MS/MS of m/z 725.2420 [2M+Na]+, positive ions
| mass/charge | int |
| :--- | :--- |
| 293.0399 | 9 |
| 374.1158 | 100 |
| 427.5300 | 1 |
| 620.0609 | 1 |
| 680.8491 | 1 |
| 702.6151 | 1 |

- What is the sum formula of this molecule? C16H19ClFN5O
- Instrument: Bruker timsTOF Pro 2
- CE: 60 eV
- CCS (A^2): 277.9
